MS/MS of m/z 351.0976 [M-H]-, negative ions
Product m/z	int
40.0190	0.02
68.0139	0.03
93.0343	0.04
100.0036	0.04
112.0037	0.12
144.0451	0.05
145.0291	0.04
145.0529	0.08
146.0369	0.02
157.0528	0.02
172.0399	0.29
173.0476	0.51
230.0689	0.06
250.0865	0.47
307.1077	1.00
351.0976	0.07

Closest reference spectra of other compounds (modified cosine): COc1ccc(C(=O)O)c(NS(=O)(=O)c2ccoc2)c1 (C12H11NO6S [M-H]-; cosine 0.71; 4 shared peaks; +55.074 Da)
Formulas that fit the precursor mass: C14H22ClF5S (-0.6 ppm), C12H18F6N2OS (+1.3 ppm), C19H16N2O5 (-3.0 ppm), C9H17ClF4N6O2 (+3.2 ppm); 51 CHNOPSFCl formulas within 5 ppm
Composition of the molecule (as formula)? C19H16N2O5
For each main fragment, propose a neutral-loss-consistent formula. 307.1077 C18H15N2O3-; 250.0865 C16H12NO2-; 173.0476 C10H7NO2-
Identify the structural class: Amino acids, peptides, and analogues
Which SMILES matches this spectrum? Cc1nc(C(=O)NCC(=O)O)c(O)c2ccc(Oc3ccccc3)cc12
Name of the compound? Roxadustat
Which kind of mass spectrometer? Orbitrap ID-X, MSn scans merged into one pseudo-MS2
Collision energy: NCE 20/30/40/60 merged
